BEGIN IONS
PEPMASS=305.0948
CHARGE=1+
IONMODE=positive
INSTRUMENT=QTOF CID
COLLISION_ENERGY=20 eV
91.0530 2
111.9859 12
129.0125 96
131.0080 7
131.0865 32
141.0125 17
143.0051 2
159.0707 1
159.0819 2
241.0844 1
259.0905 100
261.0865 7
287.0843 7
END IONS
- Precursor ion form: [M+H]+
- What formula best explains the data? C15H16N2O3S
- Which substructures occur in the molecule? carboxylic acid, amide, benzene ring, thiazole
- Propose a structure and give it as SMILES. CCC(CNC(=O)c1cscn1)(C(=O)O)c1ccccc1
- Chemical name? 2-phenyl-2-{[(1,3-thiazol-4-yl)formamido]methyl}butanoic acid
